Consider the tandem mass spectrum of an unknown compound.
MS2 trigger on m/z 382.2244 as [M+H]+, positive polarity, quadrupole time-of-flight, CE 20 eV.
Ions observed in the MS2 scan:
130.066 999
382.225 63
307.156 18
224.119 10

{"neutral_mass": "381.2165", "fragments": "130.066 C9H8N+", "formula": "C21H27N5O2", "rdbe": "11", "groups": "lactam; methoxy; secondary amine; benzene ring; indole; pyrazole", "smiles": "COCCN1C(=O)CC(CNCc2cccc3[nH]ccc23)C1c1cnn(C)c1"}
